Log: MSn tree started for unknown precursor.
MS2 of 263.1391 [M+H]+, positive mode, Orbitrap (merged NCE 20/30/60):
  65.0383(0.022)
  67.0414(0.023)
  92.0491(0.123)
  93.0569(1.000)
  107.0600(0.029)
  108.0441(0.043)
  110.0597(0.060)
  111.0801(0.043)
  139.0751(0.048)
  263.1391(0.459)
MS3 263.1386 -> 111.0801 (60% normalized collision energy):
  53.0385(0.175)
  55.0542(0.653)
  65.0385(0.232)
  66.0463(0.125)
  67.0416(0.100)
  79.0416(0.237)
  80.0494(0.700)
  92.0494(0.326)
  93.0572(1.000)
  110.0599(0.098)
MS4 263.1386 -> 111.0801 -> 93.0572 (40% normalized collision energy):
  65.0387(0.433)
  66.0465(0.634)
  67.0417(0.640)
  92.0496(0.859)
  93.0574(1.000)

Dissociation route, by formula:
C14H19N2O3+ -(C7H8N2O2)-> C7H11O+
Q: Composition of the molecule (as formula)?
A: C14H18N2O3
Q: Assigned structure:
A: O=C(NOCc1cccnc1)C12CCCC1OCC2
